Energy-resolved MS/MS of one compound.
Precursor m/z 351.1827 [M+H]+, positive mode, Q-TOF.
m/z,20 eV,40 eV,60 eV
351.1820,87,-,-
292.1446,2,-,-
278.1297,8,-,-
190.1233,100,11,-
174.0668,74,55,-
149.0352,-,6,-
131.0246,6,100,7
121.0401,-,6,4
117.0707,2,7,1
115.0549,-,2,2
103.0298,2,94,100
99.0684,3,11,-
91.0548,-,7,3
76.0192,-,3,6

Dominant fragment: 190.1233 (C12H16NO+) at low energy, 103.0298 (C6H3N2+) at high energy.
Formula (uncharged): C20H22N4O2. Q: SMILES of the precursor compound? CN(CC1OCCN(C)C1c1ccccc1)C(=O)c1ccc(C#N)cn1.
